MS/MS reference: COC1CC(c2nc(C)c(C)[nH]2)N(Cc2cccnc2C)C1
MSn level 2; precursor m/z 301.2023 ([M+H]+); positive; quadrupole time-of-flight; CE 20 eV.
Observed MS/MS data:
m/e:
97.0768 106.0658 167.1191 173.1086 194.1296 205.1342 269.1772 301.2033
Height:
21 6 2 8 3 100 4 43
assignment:
[C5H9N2+] [C7H8N+] [C9H15N2O+] [C11H13N2+] [C10H16N3O+] [C12H17N2O+] [C16H21N4+] [C17H25N4O+]
Ion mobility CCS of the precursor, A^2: 165.8
